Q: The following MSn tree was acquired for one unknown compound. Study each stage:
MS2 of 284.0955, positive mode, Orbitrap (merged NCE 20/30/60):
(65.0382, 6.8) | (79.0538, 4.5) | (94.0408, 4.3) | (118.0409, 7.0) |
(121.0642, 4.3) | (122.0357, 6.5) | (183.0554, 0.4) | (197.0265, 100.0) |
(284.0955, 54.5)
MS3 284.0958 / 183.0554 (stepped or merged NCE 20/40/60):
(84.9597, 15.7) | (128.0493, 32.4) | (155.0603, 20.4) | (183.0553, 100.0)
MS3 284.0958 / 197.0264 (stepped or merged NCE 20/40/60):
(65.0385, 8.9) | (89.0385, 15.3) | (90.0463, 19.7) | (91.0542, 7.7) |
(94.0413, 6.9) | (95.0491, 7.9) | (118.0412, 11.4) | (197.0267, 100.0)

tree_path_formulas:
C13H18NO4S+, minus C4H9NO gives C9H9O3S+
- Which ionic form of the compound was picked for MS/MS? [M+H]+
- What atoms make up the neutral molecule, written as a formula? C13H17NO4S
- SMILES: Cc1ccc(C(=O)NC2CCOC2)cc1S(C)(=O)=O
